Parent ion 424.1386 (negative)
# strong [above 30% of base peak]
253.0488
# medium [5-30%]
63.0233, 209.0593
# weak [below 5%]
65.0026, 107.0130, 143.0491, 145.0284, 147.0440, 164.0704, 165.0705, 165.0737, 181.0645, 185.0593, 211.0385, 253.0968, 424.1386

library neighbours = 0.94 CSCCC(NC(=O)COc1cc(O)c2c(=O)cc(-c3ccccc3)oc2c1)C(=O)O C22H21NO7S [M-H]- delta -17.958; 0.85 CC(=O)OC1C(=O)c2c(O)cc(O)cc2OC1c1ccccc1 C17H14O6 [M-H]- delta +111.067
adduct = [M-H]-
candidate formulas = C13H25Cl2N9O3 (+0.3 ppm), C19H31Cl2FNO2P (+1.2 ppm), C11H29ClFN7O3S2 (+3.0 ppm), C23H23NO7 (-3.7 ppm); 85 CHNOPSFCl formulas within 5 ppm
formula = C23H23NO7
precursor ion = C23H22NO7-
smiles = CC(C)CC(NC(=O)COc1cc(O)c2c(=O)cc(-c3ccccc3)oc2c1)C(=O)O
instrument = Orbitrap ID-X
collision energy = NCE 20/30/60 merged
